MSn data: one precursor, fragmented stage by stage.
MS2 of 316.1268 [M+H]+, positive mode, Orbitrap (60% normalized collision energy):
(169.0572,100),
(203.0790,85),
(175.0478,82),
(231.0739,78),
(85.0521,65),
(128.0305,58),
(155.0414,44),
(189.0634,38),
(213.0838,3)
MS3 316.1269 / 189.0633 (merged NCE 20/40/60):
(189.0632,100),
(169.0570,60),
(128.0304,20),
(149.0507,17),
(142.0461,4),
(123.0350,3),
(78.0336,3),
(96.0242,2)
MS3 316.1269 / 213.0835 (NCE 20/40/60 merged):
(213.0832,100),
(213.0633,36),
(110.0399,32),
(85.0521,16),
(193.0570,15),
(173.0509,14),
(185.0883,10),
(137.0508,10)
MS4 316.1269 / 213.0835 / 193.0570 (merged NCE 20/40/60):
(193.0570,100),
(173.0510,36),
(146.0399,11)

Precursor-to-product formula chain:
C14H17F3N3O2+, minus C6H9NO2 gives C8H8F3N2+
C14H17F3N3O2+, minus C4H6FNO gives C10H11F2N2O+, minus H4O gives C10H7F2N2+
Candidate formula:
C14H16F3N3O2
Molecular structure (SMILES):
O=C(NC1CC1)C1CN(c2ncccc2C(F)(F)F)CCO1
